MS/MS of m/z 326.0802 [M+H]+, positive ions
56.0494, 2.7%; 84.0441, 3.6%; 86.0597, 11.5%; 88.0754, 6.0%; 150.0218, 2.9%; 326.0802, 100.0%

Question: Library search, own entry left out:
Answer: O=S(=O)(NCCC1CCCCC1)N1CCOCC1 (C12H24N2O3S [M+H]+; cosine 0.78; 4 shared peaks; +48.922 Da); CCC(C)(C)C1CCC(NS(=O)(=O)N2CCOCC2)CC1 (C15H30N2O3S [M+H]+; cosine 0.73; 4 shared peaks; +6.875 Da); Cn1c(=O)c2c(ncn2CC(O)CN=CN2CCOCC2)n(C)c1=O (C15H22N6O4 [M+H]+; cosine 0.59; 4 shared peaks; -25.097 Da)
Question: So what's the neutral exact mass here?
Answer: 325.0732
Question: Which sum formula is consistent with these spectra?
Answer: C13H15N3O5S
Question: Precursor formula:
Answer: C13H16N3O5S+
Question: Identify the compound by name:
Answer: 4-{[5-(5-CYCLOPROPYL-1,3,4-OXADIAZOL-2-YL)FURAN-2-YL]SULFONYL}MORPHOLINE
Question: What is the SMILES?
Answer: O=S(=O)(c1ccc(-c2nnc(C3CC3)o2)o1)N1CCOCC1
Question: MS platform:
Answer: Orbitrap ID-X
Question: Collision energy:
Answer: NCE 20%
